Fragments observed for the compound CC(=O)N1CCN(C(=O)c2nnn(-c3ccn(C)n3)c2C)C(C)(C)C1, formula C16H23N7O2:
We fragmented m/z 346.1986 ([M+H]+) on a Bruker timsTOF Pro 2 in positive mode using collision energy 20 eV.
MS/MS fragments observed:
mz,Abundance (%)
346.199,100.0
304.188,82.8
233.115,74.9
140.108,49.5
162.067,35.0
139.124,27.1
318.193,25.7
205.109,23.0
164.083,21.7
276.182,13.9
286.178,9.3
136.088,8.9
CCS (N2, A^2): 181.1
